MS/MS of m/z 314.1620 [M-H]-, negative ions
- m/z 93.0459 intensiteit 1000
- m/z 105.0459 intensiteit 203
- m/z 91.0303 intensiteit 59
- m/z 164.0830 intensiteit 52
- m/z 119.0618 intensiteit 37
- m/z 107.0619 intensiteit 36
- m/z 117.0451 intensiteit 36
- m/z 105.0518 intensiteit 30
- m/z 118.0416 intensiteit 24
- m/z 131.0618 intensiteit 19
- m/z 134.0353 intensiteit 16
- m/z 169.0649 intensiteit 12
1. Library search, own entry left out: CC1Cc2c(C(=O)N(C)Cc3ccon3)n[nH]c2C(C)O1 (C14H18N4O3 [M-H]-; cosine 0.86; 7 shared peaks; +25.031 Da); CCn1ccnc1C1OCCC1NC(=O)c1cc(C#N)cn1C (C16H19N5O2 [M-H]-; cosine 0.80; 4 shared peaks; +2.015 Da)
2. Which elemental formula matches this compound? C16H21N5O2
3. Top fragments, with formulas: 164.0830 C8H10N3O-, 119.0618 C7H7N2-, 117.0451 C7H5N2-, 107.0619 C6H7N2-, 105.0459 C6H5N2-, 93.0459 C5H5N2-, 91.0303 C5H3N2-
4. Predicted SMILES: CCNC(=O)c1ccc(N2CC(OC)CC2c2ncc[nH]2)nc1
5. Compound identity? N-ethyl-6-[(4R)-2-(1H-imidazol-2-yl)-4-methoxypyrrolidin-1-yl]pyridine-3-carboxamide
6. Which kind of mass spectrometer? Bruker timsTOF Pro 2
7. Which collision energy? 60 eV
8. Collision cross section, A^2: 183.8
